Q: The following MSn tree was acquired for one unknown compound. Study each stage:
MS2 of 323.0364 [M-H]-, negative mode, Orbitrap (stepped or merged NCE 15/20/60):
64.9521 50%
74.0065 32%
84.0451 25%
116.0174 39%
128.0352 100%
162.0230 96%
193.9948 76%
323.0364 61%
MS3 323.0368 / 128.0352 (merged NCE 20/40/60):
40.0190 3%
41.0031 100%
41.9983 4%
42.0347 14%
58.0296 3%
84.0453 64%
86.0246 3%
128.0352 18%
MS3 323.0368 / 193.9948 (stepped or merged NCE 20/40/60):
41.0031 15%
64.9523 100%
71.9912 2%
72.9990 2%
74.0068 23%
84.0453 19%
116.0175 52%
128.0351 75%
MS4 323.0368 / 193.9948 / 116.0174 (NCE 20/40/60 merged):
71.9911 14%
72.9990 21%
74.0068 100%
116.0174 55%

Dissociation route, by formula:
C10H15N2O6S2-, minus C5H9NO3S2 gives C5H6NO3-
C10H15N2O6S2-, minus C5H7NO3 gives C5H8NO3S2-, minus CH2O2S gives C4H6NOS-
Q: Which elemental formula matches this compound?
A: C10H16N2O6S2
Q: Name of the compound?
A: N,N'-Diacetyl-L-cystine
Q: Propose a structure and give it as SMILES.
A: CC(=O)NC(CSSCC(NC(C)=O)C(=O)O)C(=O)O
